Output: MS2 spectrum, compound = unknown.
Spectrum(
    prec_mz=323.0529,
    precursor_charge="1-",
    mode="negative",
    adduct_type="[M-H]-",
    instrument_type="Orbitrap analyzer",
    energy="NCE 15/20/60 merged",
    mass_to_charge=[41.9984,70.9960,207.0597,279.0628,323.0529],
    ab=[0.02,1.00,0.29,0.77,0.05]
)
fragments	279.0628 C13H15N2OS2-
neutral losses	CO2 (carbon dioxide) to 279.0628
formula	C14H16N2O3S2
groups	carboxylic acid; amide; thiophene; thiazole
smiles	O=C(O)c1sc(CNC(=O)c2cc(C)c(CC)s2)nc1C
